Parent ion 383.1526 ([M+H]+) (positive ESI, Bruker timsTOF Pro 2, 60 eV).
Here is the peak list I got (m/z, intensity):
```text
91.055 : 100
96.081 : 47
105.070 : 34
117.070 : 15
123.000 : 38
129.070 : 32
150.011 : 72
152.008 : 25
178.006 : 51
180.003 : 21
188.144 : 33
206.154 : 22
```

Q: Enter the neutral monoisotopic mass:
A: 382.1448
Q: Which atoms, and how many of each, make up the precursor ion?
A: C22H24ClN2O2+
Q: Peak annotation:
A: 206.154 C13H20NO+, 188.144 C13H18N+, 178.006 C9H5ClNO+, 150.011 C8H5ClN+, 129.070 C10H9+, 105.070 C8H9+, 96.081 C6H10N+, 91.055 C7H7+
Q: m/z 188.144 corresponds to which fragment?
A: C13H18N+
Q: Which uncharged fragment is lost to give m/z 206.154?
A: C9H4ClNO
Q: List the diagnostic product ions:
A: 91.055 = benzyl/tropylium
Q: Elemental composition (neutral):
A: C22H23ClN2O2
Q: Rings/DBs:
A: 12
Q: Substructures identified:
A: amide, alcohol, benzene ring, indole, piperidine, aryl chloride
Q: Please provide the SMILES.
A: O=C(c1[nH]c2ccccc2c1Cl)N1CCCC(CO)(Cc2ccccc2)C1
